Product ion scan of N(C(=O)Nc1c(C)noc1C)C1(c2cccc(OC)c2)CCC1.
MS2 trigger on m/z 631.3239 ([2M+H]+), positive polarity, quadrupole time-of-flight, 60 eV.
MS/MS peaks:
(161.0964,100)
(156.0767,10)
(146.0748,7) [C10H10O+]
(133.0651,28) [C9H9O+]
(131.0873,4) [C10H11+]
(129.0705,4) [C10H9+]
(121.0650,4) [C8H9O+]
(119.0511,4) [C8H7O+]
(115.0516,4)
(113.0717,16) [C5H9N2O+]
(107.0494,6) [C7H7O+]
(105.0680,3)
(96.0449,8) [C5H6NO+]
(91.0548,5) [C7H7+]
(86.0599,8)
(72.0444,6)
Ion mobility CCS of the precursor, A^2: 245.2
